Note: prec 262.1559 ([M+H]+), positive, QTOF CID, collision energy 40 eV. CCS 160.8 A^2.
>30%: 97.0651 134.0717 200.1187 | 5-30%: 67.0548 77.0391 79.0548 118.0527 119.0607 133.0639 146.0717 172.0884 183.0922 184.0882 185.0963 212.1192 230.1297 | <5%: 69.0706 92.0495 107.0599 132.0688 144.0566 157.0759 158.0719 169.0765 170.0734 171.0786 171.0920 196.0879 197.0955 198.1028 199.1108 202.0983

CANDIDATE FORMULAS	C12H24NO3P (-2.9 ppm), C14H19N3O2 (+3.4 ppm), C9H20ClN7 (+6.7 ppm), C11H23N3O2S (-9.5 ppm); 9 CHNOPSFCl formulas within 10 ppm
FORMULA	C14H19N3O2
FRAGMENTS	200.1187 C12H14N3+, 134.0717 C7H8N3+, 97.0651 C6H9O+
DIAGNOSTIC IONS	77.0391 = phenyl
SMILES	COC1(CNc2nc3ccccc3[nH]2)CCOCC1
